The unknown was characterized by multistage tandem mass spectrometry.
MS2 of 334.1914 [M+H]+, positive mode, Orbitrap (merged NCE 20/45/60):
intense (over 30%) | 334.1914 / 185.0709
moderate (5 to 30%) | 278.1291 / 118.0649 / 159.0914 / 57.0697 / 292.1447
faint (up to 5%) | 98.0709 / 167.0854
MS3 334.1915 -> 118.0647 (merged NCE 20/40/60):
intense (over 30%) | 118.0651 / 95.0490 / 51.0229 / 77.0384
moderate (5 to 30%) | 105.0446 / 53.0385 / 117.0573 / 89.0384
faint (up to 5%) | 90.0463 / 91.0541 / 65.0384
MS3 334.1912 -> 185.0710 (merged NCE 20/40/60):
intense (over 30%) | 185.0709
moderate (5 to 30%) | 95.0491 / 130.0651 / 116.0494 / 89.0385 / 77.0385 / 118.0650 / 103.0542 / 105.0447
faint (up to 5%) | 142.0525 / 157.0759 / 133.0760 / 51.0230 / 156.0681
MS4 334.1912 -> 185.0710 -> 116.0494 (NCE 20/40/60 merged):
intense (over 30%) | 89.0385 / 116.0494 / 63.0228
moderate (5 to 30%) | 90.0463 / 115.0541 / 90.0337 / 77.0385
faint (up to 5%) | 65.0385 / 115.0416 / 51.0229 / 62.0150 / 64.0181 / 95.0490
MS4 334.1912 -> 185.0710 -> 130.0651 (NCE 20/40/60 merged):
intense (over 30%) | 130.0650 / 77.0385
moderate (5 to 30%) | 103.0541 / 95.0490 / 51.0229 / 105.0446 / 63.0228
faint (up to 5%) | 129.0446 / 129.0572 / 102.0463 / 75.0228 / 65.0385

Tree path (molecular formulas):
C21H24N3O+ -(C10H15N)-> C11H9N2O+ -(C2HNO)-> C9H8N+
formula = C21H23N3O
smiles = Cc1c(C(=O)Nc2ccc(C(C)(C)C)cc2)cnn1-c1ccccc1
name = N-(4-tert-butylphenyl)-5-methyl-1-phenylpyrazole-4-carboxamide
